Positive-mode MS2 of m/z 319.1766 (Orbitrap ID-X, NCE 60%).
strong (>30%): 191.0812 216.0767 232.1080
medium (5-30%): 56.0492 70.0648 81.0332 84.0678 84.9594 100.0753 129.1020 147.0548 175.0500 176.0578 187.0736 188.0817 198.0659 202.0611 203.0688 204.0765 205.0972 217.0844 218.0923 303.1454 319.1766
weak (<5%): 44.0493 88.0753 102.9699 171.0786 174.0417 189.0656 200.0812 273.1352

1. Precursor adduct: [M+H]+
2. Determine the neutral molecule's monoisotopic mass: 318.1692
3. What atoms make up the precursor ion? C16H23N4O3+
4. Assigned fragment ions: 232.1080 C12H14N3O2+, 217.0844 C11H11N3O2+, 216.0767 C11H10N3O2+, 191.0812 C10H11N2O2+, 100.0753 C5H10NO+
5. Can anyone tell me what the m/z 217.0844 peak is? C11H11N3O2+
6. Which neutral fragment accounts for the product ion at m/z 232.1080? C4H9NO
7. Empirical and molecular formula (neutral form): C16H22N4O3
8. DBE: 8
9. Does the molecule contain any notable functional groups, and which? alcohol; methoxy; tertiary amine; benzene ring; piperazine; pyrimidine
10. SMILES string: COc1cc2ncnc(N3CCN(CCO)CC3)c2cc1OC
